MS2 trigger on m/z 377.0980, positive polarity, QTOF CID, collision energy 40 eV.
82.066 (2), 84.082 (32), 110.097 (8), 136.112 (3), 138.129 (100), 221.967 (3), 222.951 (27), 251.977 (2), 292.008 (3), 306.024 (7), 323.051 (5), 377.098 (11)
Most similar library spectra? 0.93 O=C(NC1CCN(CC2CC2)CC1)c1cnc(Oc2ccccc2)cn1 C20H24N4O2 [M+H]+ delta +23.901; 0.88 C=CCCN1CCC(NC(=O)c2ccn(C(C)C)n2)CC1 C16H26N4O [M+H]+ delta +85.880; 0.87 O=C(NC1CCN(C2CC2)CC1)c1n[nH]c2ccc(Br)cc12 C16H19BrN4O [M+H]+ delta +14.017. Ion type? [M+H]+. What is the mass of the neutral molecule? 376.0899. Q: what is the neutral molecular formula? C17H21BrN4O. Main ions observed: 222.951 C8H4BrN2O+, 138.129 C9H16N+, 84.082 C5H10N+. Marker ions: 84.082 = tetrahydropyridinium (piperidine type). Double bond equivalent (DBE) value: 9. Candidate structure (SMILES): O=C(NC1CCN(CC2CC2)CC1)c1n[nH]c2ccc(Br)cc12. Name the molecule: 5-bromo-N-[1-(cyclopropylmethyl)piperidin-4-yl]-1H-indazole-3-carboxamide.
